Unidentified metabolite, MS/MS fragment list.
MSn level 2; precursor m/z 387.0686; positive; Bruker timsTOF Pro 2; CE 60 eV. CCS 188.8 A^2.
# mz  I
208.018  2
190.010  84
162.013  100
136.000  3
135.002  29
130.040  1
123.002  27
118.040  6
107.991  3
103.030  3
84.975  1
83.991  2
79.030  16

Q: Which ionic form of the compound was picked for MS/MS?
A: [M+H]+
Q: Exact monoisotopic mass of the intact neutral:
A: 386.0604
Q: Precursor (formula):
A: C18H16ClN4O2S+
Q: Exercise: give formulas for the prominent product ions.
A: 162.013 C7H4N3S+, 123.002 C5H3N2S+, 79.030 C4H3N2+
Q: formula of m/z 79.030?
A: C4H3N2+
Q: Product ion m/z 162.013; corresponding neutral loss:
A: C11H12ClNO2
Q: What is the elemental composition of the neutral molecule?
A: C18H15ClN4O2S
Q: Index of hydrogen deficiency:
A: 13
Q: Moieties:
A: amide; benzene ring; thiazole; aryl chloride
Q: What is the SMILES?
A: CCC1CN(C(=O)c2csc(-c3cnccn3)n2)c2cccc(Cl)c2O1
Q: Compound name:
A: 8-chloro-2-ethyl-4-[2-(pyrazin-2-yl)-1,3-thiazole-4-carbonyl]-3,4-dihydro-2H-1,4-benzoxazine
